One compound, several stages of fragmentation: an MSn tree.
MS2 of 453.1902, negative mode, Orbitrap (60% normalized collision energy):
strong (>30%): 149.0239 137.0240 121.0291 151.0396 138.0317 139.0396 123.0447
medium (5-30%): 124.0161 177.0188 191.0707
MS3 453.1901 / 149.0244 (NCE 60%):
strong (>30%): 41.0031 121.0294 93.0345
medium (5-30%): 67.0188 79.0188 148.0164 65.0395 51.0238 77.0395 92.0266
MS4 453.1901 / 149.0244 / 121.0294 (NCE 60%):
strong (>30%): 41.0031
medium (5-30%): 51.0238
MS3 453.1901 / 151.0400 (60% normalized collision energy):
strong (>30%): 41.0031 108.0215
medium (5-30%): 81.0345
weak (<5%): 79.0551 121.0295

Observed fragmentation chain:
C26H29O7-, minus C18H24O4 gives C8H5O3-, minus CO gives C7H5O2-
C26H29O7-, minus C18H22O4 gives C8H7O3-
Q: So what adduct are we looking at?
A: [M-H]-
Q: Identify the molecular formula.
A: C26H30O7
Q: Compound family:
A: Phenylpropanoids and polyketides > Flavonoids > Flavans
Q: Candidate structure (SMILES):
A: C=C(C)C(CC=C(C)C)Cc1c(O)cc(OC)c2c1OC(c1ccc(O)cc1O)C(O)C2=O
Q: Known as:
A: Kushenol I
Q: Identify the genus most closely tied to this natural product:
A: Sophora
